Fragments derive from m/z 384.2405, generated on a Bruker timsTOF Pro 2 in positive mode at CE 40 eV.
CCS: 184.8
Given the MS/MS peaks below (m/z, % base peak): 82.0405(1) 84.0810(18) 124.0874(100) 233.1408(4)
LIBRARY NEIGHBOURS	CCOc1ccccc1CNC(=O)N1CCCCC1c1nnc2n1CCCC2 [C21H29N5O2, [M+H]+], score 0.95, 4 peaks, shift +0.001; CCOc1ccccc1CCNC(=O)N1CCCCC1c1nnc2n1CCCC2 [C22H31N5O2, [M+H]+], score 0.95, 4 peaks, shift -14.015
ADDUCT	[M+H]+
FORMULA	C21H29N5O2
FRAGMENTS	233.1408 C12H17N4O+, 124.0874 C6H10N3+, 84.0810 C5H10N+
DIAGNOSTIC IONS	84.0810 = tetrahydropyridinium (piperidine type)
SMILES	CCOc1cccc(CNC(=O)N2CCCCC2c2nnc3n2CCCC3)c1
